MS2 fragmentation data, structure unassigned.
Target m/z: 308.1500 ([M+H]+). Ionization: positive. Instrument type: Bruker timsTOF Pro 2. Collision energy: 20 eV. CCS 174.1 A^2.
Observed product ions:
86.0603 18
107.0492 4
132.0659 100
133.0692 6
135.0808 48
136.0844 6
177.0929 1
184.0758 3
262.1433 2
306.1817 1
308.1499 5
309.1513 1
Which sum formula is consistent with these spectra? C16H21NO5
List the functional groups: carboxylic acid, amide, benzene ring, morpholine
Structure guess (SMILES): CCOc1ccc(CCC(=O)N2CCOCC2C(=O)O)cc1
